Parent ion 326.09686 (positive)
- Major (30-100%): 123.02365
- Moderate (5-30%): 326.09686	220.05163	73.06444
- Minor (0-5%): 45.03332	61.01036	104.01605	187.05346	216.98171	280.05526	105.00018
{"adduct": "[M+H]+", "neutral_mass": "325.0896", "formula": "C14H16FN3O3S", "fragments": "220.05163 C10H7FN3O2+, 123.02365 C7H4FO+, 73.06444 C4H9O+", "smiles": "CCOCCSc1nnc(CNC(=O)c2ccc(F)cc2)o1", "instrument": "Orbitrap ID-X", "collision_energy": "20% (normalized)"}
